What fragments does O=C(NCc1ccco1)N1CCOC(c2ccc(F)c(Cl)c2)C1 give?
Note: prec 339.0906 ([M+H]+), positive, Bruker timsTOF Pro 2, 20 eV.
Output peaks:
(339.0910 14%);(271.0649 21%);(242.0385 100%);(216.0590 48%);(81.0338 15%);(72.0446 13%);(70.0291 3%)
